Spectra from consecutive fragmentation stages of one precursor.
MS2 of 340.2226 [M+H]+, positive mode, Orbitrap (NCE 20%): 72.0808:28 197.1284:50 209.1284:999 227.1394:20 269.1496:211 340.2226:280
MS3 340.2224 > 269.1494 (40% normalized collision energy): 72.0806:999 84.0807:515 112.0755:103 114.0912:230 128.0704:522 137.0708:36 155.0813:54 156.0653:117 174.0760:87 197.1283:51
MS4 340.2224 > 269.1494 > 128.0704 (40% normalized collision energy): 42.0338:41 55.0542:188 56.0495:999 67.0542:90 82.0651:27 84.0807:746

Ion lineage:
C17H30N3O4+ -(C4H9N)-> C13H21N2O4+ -(C7H11NO2)-> C6H10NO2+
Molecular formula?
C17H29N3O4
Write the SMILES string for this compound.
CC(C)N(CCC(=O)O)C(=O)C1CCCN(C(=O)N2CCCC2)C1
